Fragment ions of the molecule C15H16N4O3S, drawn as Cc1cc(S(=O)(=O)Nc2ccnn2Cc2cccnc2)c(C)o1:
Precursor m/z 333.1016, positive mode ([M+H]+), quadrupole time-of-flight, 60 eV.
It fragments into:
173.083 100 C9H9N4+
156.056 15 C9H6N3+
146.072 8
133.064 5
132.056 3
131.061 2
105.045 9
96.056 8 C4H6N3+
93.058 3 C6H7N+
80.049 3 C5H6N+
79.042 14 C5H5N+
Collision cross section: 175.7
